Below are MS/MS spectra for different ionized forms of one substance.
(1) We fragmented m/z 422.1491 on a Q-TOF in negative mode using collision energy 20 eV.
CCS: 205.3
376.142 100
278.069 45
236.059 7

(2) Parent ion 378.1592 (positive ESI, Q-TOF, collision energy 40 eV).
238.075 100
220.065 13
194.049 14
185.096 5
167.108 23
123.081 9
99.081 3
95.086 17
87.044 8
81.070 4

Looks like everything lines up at 377.1509 from 422.1491 as [M+HCOO]-, 377.1519 from 378.1592 as [M+H]+ neutral.
formula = C19H24ClN3O3
fragments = from the [M+HCOO]- precursor, 376.142 C19H23ClN3O3-, 278.069 C13H13ClN3O2-, 236.059 C11H11ClN3O-
smiles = O=C(CC1(O)CCCCC1)Nc1cc(-c2ccc(Cl)cc2)nn1CCO
